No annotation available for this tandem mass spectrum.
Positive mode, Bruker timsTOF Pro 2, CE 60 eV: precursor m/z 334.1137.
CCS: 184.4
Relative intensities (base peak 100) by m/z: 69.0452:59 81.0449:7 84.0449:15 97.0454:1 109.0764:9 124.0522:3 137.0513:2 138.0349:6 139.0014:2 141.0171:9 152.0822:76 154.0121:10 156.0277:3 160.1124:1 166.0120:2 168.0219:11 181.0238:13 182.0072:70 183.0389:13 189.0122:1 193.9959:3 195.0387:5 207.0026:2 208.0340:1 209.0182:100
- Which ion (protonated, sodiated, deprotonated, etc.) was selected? [M+H]+
- Monoisotopic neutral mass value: 333.1060
- Formula, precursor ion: C15H17FN5OS+
- What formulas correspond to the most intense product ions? 209.0182 C9H6FN2OS+, 183.0389 C8H8FN2S+, 181.0238 C8H6FN2S+, 154.0121 C7H5FNS+, 152.0822 C7H10N3O+, 109.0764 C6H9N2+, 84.0449 C4H6NO+, 69.0452 C3H5N2+
- Which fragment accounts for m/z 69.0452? C3H5N2+
- Single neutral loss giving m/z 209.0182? C6H11N3
- What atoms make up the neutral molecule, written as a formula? C15H16FN5OS
- Number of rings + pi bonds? 10
- Contained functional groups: urea, benzene ring, imidazole, thiazole, aryl fluoride
- Translate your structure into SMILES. Cc1cc2sc(NC(=O)NCCCn3ccnc3)nc2cc1F
